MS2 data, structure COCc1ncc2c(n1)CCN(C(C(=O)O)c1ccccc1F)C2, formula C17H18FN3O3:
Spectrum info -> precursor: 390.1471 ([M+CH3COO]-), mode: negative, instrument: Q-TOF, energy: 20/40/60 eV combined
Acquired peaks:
| mass/charge | rel_int |
| :-: | :-: |
| 300.118 | 1000 |
| 159.038 | 692 |
| 119.028 | 65 |
| 119.020 | 69 |
| 111.034 | 131 |
| 108.033 | 145 |
| 89.025 | 488 |
